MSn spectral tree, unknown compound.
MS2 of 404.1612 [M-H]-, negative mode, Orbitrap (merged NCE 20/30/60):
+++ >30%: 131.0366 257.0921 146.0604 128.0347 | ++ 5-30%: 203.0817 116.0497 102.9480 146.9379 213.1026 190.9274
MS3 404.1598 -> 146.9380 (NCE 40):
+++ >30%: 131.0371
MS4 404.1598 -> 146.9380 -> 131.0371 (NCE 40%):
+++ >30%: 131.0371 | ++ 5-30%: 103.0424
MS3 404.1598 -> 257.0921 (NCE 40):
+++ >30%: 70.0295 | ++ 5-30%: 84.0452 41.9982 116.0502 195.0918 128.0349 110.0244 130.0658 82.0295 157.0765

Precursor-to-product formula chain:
C23H22N3O4- -(C9H9NO)-> C14H13N2O3-
formula	C23H23N3O4
smiles	O(C)c1ccc2c(ccn2CCC(=O)NC(Cc2c[nH]c3ccccc23)C(=O)O)c1
